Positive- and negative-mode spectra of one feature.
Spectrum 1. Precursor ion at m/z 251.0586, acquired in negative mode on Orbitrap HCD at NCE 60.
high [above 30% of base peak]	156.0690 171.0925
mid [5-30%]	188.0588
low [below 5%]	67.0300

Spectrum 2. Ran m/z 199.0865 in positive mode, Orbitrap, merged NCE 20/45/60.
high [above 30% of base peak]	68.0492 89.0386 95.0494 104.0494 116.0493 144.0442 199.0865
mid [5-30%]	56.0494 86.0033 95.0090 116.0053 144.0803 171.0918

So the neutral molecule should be 216.0892 from 251.0586 as [M+Cl]-; 216.0898 from 199.0865 as [M+H-H2O]+.
Molecular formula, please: C12H12N2O2. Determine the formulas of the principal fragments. from the [M+H-H2O]+ precursor, 171.0918 C11H11N2+. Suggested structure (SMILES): CCc1[nH]c(-c2ccccc2)nc1C(=O)O.
